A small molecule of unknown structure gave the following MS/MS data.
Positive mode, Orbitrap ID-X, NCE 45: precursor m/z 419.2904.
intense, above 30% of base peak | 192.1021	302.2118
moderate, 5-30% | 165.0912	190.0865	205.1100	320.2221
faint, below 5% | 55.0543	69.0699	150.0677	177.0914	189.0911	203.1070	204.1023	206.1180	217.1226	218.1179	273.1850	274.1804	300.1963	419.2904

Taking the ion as [M+H]+, the neutral mass is 419.2904 - 1.0073 = 418.2831 Da.
For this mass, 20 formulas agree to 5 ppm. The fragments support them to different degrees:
C24H38N2O4 -0.1 ppm, 100%
C18H39N6O3P +2.4 ppm, 61%
C17H35FN8O3 +3.6 ppm, 73%
C24H38N2O4 accounts for the largest share of fragment intensity and is selected (-0.1 ppm, RDBE 7).
Proposed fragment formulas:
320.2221 C19H30NO3+, loss of C5H9NO
302.2118 C19H28NO2+, loss of C5H11NO2
205.1100 C12H15NO2+, loss of C12H24NO2
192.1021 C11H14NO2+, loss of C13H25NO2
190.0865 C11H12NO2+, loss of C13H27NO2
165.0912 C10H13O2+, loss of C14H26N2O2
69.0699 C5H9+, loss of C19H30N2O4
Product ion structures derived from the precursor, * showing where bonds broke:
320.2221 *OC1CC2c3cc(OC)c(OC)cc3CCN2CC1CC(C)C
302.2118 *C1CC2c3cc(OC)c(OC)cc3CCN2CC1CC(C)C
192.1021 *C1c2cc(OC)c(OC)cc2CCN1*
190.0865 *C1c2cc(OC)c(OC)cc2CCN1*
What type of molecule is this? Organic acids and derivatives / Carboxylic acids and derivatives
Best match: Valbenazine (C24H38N2O4), SMILES C1C(CC(C)C)C(OC(=O)C(N)C(C)C)CC2c3cc(OC)c(OC)cc3CCN12
